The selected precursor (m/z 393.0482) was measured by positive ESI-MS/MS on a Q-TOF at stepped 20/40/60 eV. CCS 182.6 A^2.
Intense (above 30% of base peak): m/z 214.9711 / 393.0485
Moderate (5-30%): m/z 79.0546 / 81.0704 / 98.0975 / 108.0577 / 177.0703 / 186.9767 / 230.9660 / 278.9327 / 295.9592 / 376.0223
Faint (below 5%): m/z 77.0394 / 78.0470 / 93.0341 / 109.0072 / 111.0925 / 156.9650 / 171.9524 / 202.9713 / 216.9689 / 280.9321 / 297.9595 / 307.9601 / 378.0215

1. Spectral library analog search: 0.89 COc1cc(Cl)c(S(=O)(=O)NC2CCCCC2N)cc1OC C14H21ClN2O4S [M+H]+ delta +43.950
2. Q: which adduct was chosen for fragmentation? [M+H]+
3. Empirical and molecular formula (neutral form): C14H21BrN2O4S
4. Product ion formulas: 376.0223 C14H19BrNO4S+; 295.9592 C8H11BrNO4S+; 278.9327 C8H8BrO4S+; 214.9711 C8H8BrO2+; 108.0577 C7H8O+; 98.0975 C6H12N+; 81.0704 C6H9+; 79.0546 C6H7+
5. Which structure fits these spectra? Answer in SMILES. O(C)c1cc(S(=O)(=O)NC2CCCC2CN)c(Br)cc1OC
6. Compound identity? N-[2-(aminomethyl)cyclopentyl]-2-bromo-4,5-dimethoxybenzene-1-sulfonamide
